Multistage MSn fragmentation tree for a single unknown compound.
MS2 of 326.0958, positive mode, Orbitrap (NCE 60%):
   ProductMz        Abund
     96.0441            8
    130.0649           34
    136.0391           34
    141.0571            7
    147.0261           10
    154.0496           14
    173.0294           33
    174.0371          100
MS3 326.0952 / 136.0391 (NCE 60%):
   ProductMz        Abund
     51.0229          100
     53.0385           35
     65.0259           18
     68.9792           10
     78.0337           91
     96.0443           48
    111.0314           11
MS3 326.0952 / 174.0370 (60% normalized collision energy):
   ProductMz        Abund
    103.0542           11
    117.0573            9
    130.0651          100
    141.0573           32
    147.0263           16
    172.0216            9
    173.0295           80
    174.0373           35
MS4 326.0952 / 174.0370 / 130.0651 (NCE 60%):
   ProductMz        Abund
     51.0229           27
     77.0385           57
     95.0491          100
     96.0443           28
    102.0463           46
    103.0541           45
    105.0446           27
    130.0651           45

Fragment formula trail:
C17H16N3O2S+, minus C10H10N2S gives C7H6NO2+
C17H16N3O2S+, minus C7H8N2O2 gives C10H8NS+, minus CS gives C9H8N+
Precursor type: [M+H]+. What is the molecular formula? C17H15N3O2S. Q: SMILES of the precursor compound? COc1ncccc1C(=O)NCc1cccnc1-c1ccsc1.
